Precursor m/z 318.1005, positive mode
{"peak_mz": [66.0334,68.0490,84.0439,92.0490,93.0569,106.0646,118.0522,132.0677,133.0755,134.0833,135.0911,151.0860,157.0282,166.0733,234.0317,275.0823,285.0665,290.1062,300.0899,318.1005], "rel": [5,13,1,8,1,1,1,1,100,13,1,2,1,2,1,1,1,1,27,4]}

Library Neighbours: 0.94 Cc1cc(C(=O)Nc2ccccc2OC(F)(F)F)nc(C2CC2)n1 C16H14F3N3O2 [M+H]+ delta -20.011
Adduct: [M+H]+
Neutral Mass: 317.0931
Formula: C16H16ClN3O2
Smiles: COc1ccc(NC(=O)c2cc(C)nc(C3CC3)n2)cc1Cl
Instrument: Orbitrap ID-X
Collision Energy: NCE 45%
